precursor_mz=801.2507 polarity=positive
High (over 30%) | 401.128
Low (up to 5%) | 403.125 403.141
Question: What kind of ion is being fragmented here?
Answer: [2M+H]+
Question: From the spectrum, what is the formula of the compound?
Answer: C19H20N4O4S
Question: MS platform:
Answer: Bruker timsTOF Pro 2
Question: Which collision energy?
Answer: 40 eV
Question: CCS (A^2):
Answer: 272.9
